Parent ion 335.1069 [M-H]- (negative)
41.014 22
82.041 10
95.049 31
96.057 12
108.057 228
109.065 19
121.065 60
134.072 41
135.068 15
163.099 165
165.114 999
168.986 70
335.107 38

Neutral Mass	336.1153
Formula	C16H18ClFN4O
Fragments	168.986 C8H3ClFO-; 165.114 C8H13N4-; 163.099 C8H11N4-; 121.065 C6H7N3-; 108.057 C5H6N3-
Groups	amide; benzene ring; piperidine; aryl fluoride; aryl chloride
Smiles	Cc1nc(C2CCN(C(=O)Cc3c(F)cccc3Cl)CC2)n[nH]1
Name	2-(2-CHLORO-6-FLUOROPHENYL)-1-[4-(5-METHYL-4H-1,2,4-TRIAZOL-3-YL)PIPERIDIN-1-YL]ETHAN-1-ONE
Instrument	Orbitrap ID-X, MSn scans merged into one pseudo-MS2
Collision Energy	NCE 20/30/40/60 merged
